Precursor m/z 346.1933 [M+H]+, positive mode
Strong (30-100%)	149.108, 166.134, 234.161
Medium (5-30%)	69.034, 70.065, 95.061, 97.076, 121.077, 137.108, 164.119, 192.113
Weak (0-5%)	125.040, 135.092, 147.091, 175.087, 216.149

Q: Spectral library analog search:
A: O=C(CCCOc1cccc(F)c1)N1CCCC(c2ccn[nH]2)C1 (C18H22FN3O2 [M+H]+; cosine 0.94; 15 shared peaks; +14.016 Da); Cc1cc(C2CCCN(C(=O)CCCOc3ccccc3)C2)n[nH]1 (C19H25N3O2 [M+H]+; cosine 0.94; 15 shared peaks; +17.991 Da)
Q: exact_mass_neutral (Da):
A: 345.1853
Q: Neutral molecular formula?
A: C19H24FN3O2
Q: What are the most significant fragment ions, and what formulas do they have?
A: 234.161 C13H20N3O+, 149.108 C9H13N2+, 137.108 C8H13N2+, 97.076 C5H9N2+, 95.061 C5H7N2+
Q: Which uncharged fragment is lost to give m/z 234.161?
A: C6H5FO
Q: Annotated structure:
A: Cc1cc(C2CCCN(C(=O)CCCOc3cccc(F)c3)C2)n[nH]1
Q: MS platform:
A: Bruker timsTOF Pro 2
Q: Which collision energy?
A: 40 eV
Q: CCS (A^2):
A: 171.9
